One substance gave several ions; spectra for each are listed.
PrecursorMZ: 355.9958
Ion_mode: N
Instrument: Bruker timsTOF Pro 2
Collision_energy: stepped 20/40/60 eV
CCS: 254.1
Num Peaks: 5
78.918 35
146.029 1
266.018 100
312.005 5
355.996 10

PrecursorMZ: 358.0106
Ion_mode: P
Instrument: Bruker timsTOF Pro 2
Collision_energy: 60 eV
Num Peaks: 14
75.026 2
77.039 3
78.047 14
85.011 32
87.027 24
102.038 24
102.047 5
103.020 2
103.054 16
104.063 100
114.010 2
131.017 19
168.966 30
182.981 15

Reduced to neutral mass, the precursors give 357.0031 from 355.9958 as [M-H]-; 357.0033 from 358.0106 as [M+H]+.
Formula	C14H16BrNO3S
Fragments	from the [M-H]- precursor, 312.005 C13H15BrNOS-; 266.018 C12H13BrNO-; 78.918 Br-
Smiles	c1(CCC(=O)NC2(C(=O)O)CCSC2)cccc(Br)c1
